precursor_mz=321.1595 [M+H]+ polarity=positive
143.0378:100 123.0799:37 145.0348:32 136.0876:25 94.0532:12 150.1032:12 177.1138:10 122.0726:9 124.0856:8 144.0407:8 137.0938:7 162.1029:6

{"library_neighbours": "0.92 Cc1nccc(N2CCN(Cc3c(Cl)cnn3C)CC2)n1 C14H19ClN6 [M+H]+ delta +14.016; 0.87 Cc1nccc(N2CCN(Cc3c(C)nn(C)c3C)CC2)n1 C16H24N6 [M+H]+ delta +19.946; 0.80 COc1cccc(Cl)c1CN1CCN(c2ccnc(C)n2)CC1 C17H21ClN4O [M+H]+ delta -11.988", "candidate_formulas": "C10H18F2N8O2 (+0.5 ppm), C15H21ClN6 (+1.9 ppm), C14H22F2N2O4 (-7.9 ppm); 34 CHNOPSFCl formulas within 10 ppm", "formula": "C15H21ClN6", "groups": "tertiary amine, piperazine, pyrazole, pyrimidine, aryl chloride", "smiles": "Cc1nccc(N2CCN(Cc3c(Cl)c(C)nn3C)CC2)n1", "instrument": "Bruker timsTOF Pro 2", "collision_energy": "40 eV", "ccs": "183.0"}
